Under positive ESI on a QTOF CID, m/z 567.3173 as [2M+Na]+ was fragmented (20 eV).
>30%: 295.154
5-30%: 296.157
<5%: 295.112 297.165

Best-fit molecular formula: C15H20N4O
Calculated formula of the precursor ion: C30H40N8NaO2+
